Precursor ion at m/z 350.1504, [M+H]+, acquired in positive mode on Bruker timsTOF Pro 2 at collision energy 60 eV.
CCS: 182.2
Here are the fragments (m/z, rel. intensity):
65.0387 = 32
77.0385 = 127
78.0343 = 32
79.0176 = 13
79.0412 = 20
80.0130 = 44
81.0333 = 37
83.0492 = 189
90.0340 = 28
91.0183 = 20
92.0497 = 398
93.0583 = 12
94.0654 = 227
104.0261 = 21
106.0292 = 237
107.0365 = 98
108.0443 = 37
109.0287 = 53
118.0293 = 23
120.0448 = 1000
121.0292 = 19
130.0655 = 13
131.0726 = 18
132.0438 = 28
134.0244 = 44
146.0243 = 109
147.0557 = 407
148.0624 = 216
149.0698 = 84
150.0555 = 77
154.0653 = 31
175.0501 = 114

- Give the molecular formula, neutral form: C20H19N3O3
- Structure, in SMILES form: c1c(NC(=O)c2ccc(NC(=O)C3CC3C)cc2)ccc2oc(C)nc12
